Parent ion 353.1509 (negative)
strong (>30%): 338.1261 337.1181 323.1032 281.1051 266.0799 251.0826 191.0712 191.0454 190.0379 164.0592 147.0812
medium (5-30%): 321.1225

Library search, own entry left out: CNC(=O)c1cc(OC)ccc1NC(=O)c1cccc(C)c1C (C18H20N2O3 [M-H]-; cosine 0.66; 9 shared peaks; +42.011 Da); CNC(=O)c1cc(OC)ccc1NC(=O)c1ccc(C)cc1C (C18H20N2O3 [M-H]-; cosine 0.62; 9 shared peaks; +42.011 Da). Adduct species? [M-H]-. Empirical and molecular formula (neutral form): C20H22N2O4. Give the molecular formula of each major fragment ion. 338.1261 C19H18N2O4-, 337.1181 C19H17N2O4-, 266.0799 C16H12NO3-, 251.0826 C15H11N2O2-, 191.0454 C9H7N2O3-, 190.0379 C9H6N2O3-, 164.0592 C8H8N2O2-, 147.0812 C10H11O-. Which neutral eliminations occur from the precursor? CH3 (a methyl radical) to 338.1261. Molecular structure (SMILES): CNC(=O)c1cc(OC)ccc1NC(=O)c1cc(C2CC2)oc1C1CC1. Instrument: Bruker timsTOF Pro 2. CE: 40 eV. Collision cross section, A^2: 206.6.
